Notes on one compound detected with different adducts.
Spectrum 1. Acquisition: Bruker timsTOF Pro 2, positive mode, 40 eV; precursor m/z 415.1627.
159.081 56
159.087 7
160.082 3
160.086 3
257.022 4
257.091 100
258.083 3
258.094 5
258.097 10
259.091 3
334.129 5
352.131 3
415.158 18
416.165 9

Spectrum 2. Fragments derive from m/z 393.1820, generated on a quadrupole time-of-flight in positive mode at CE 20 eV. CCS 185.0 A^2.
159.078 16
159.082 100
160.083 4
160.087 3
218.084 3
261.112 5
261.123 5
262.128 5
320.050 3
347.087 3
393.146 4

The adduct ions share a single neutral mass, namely 392.1735 from 415.1627 as [M+Na]+, 392.1747 from 393.1820 as [M+H]+.
Question: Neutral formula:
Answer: C23H24N2O4
Question: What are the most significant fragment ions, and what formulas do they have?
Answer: from the [M+H]+ precursor, 262.128 C18H16NO+; 159.082 C11H11O+
Question: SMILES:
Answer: Cc1c(C(C)NC(=O)COc2cccc(NC(=O)C3CC3)c2)oc2ccccc12
